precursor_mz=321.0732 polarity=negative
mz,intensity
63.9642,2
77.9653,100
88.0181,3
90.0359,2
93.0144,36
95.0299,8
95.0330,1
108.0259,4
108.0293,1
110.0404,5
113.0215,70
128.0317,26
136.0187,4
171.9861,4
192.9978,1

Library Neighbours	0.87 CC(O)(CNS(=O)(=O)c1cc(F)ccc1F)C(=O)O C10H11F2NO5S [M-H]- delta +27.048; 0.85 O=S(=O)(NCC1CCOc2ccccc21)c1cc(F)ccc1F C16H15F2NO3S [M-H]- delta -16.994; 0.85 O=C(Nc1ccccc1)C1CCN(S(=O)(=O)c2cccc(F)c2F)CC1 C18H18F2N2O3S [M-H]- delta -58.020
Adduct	[M-H]-
Formula	C12H16F2N2O4S
Precursor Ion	C12H15F2N2O4S-
Fragments	113.0215 C6H3F2-; 95.0299 C6H4F-; 93.0144 C6H2F-; 77.9653 NO2S-
Smiles	NCCCCC(NS(=O)(=O)c1cccc(F)c1F)C(=O)O
Name	(2S)-6-amino-2-(2,3-difluorobenzenesulfonamido)hexanoic acid
Instrument	Bruker timsTOF Pro 2
Collision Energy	60 eV
Ccs	163.7
